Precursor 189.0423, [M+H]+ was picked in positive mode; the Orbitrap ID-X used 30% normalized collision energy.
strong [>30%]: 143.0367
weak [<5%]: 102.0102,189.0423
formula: C7H9ClN2O2
fragments: 143.0367 C6H8ClN2+
neutral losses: CH2O2 (formic acid (or H2O + CO)) to 143.0367
rdbe: 4
smiles: Cc1c(Cl)cnn1C(C)C(=O)O
name: 2-(4-chloro-5-methyl-1H-pyrazol-1-yl)propanoic acid
